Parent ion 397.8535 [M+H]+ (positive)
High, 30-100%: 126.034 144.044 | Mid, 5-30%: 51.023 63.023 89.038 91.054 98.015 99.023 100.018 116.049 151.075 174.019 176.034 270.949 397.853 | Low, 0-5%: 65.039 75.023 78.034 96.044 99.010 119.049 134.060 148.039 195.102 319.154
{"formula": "C9H5I2NO", "class": "Quinolines and derivatives / Haloquinolines", "smiles": "Ic1cc(I)c(O)c2ncccc12", "name": "iodoquinol", "instrument": "Orbitrap ID-X, MSn scans merged into one pseudo-MS2", "collision_energy": "NCE 20/40/45/60 merged"}
